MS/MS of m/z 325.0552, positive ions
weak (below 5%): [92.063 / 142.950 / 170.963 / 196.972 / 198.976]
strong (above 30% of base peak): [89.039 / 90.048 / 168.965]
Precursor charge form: [M+H]+
Provide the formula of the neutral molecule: C14H17BrN2O2
Which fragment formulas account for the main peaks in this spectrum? 198.976 C8H8BrO+, 168.965 C7H6Br+, 90.048 C7H6+, 89.039 C7H5+
Identify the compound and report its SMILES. COc1cc(Br)ccc1CNC(=O)N1CC2(CC2)C1
Instrument: Bruker timsTOF Pro 2
Collision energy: 60 eV
Collision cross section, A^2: 170.2
